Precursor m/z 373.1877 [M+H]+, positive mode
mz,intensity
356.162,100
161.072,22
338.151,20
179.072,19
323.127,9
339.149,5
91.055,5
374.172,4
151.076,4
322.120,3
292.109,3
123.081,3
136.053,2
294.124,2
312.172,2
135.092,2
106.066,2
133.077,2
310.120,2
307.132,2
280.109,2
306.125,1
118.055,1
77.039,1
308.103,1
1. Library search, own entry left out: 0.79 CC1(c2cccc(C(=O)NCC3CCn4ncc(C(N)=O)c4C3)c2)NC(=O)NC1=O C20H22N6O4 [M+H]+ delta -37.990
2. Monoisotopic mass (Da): 372.1798
3. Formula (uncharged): C19H24N4O4
4. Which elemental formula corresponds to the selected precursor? C19H25N4O4+
5. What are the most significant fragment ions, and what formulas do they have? 356.162 C19H22N3O4+; 339.149 C18H19N4O3+; 338.151 C19H20N3O3+; 323.127 C18H17N3O3+; 179.072 C10H11O3+; 161.072 C9H9N2O+; 151.076 C9H11O2+; 91.055 C7H7+
6. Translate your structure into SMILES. COc1cc(C(=O)NCC2CCn3ncc(C(N)=O)c3C2)cc(OC)c1C
7. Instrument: Bruker timsTOF Pro 2
8. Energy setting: 20/40/60 eV combined
9. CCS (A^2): 188.9
